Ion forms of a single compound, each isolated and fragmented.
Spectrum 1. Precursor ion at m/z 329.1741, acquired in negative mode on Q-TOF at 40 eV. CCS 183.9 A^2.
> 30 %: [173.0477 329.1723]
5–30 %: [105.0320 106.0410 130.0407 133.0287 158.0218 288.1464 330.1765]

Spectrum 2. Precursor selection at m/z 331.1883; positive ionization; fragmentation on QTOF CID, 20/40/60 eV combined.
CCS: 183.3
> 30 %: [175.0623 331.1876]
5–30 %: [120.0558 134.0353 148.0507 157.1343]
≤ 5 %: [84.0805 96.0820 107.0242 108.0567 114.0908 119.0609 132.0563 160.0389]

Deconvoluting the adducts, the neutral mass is 330.1814 from 329.1741 as [M-H]-, 330.1810 from 331.1883 as [M+H]+.
FORMULA: C16H22N6O2
FRAGMENTS: from the [M+H]+ precursor, 175.0623 C8H7N4O+, 157.1343 C8H17N2O+, 148.0507 C7H6N3O+, 134.0353 C6H4N3O+, 120.0558 C6H6N3+
SMILES: CN1CCC2OCCN(C(=O)c3c[nH]nc3-c3cnn(C)c3)C2C1
